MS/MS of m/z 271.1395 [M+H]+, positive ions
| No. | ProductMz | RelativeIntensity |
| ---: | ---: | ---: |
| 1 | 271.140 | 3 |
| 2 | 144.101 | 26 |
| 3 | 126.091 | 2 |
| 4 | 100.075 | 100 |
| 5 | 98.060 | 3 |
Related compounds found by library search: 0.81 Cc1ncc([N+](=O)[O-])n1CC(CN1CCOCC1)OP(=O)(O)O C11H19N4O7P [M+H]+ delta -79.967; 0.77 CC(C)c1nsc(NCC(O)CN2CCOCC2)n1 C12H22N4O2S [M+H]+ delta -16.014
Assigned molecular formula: C11H18N4O4
Peak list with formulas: 144.101 C7H14NO2+, 100.075 C5H10NO+, 98.060 C5H8NO+
Informative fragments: 100.075 = methylene-morpholinium
Best-matching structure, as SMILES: Cc1ncc([N+](=O)[O-])n1CC(O)CN1CCOCC1
Name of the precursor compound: Morinidazole (R enantiomer)
Instrument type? Orbitrap ID-X
Which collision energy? NCE 30%
